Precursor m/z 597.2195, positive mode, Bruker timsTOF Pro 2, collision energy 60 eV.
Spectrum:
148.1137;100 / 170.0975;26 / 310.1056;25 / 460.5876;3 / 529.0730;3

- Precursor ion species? [2M+Na]+
- Deduce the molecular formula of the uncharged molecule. C16H17NO4
- SMILES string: CCN(C(=O)c1ccoc1)C(Cc1ccccc1)C(=O)O
- Assigned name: 2-[N-ethyl-1-(furan-3-yl)formamido]-3-phenylpropanoic acid
